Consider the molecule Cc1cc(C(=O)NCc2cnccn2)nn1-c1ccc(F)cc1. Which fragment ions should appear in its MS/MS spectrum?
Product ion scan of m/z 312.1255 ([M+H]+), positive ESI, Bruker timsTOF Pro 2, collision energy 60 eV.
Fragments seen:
95.029:5[C6H4F+] 101.039:5 107.030:17 121.045:4 128.050:5 133.033:14 134.041:34 136.057:3 146.041:2[C9H5FN+] 148.056:15 155.061:4[C10H7N2+] 160.044:100[C9H5FN2+] 173.052:8[C10H6FN2+] 174.059:8[C10H7FN2+] 203.063:24[C11H8FN2O+]
